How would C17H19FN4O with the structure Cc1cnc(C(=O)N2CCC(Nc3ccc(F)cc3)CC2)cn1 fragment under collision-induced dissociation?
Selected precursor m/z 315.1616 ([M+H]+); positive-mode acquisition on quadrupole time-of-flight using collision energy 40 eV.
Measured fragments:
S above 30% of base peak: 84.081; 93.045; 121.040 | M 5-30%: 150.067 | W below 5%: 66.034; 214.078
